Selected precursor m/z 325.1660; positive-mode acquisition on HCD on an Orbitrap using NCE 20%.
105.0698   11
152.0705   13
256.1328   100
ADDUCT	[M+H]+
NEUTRAL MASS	324.1586
FORMULA	C18H20N4O2
NAME	N-[3-methoxy-4-(2-phenylethoxy)benzyl]-4H-1,2,4-triazol-4-amine
SMILES	COc1cc(CNn2cnnc2)ccc1OCCc1ccccc1
